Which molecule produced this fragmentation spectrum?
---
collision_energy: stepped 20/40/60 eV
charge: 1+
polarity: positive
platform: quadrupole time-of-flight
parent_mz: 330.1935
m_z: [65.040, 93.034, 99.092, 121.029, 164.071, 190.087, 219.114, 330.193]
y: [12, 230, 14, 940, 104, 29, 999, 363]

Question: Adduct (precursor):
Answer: [M+H]+
Question: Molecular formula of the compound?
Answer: C17H23N5O2
Question: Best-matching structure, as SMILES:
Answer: C(=O)(c1cccc(O)c1)N1CCN(Cc2nnc(C)n2CC)CC1
Question: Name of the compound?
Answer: 3-{4-[(4-ethyl-5-methyl-4H-1,2,4-triazol-3-yl)methyl]piperazine-1-carbonyl}phenol
